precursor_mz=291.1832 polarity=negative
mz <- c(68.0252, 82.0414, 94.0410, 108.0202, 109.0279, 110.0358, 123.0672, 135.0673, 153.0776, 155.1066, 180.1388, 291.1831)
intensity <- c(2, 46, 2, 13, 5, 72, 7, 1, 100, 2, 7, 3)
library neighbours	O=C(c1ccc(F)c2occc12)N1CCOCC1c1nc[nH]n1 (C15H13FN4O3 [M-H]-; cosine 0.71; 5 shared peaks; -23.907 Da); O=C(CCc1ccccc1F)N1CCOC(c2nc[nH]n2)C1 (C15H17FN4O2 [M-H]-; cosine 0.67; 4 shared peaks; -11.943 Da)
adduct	[M-H]-
formula	C15H24N4O2
smiles	O=C(C1CCCCCCC1)N1CCOCC1c1nc[nH]n1
instrument	Bruker timsTOF Pro 2
collision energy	40 eV
ccs	170.7
